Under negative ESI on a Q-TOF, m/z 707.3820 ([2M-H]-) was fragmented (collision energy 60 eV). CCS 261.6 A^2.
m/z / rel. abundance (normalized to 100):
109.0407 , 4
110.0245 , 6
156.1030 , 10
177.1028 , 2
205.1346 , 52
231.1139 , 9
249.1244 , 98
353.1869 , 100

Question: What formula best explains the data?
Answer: C21H26N2O3
Question: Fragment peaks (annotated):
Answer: 353.1869 C21H25N2O3-; 249.1244 C13H17N2O3-; 205.1346 C12H17N2O-
Question: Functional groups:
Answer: carboxylic acid; amide; benzene ring; piperidine
Question: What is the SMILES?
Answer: O=C(O)CCC1CCCN(C(=O)c2cccn2CCc2ccccc2)C1
